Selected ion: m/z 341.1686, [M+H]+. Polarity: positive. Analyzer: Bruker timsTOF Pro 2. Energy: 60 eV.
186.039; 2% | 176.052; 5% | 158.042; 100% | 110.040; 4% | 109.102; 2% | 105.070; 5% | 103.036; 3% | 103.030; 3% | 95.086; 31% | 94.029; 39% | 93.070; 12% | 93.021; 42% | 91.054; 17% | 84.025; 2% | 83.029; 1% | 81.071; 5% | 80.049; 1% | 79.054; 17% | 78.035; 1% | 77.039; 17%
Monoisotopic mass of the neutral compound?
340.1598
Proposed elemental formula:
C17H22F2N2O3
What's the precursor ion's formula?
C17H23F2N2O3+
What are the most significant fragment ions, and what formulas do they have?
158.042 C7H6F2NO+, 94.029 C5H4NO+, 93.021 C5H3NO+
Putative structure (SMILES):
O=C(NC1CCCC12CCOCC2)c1cccc(OCC(F)F)n1
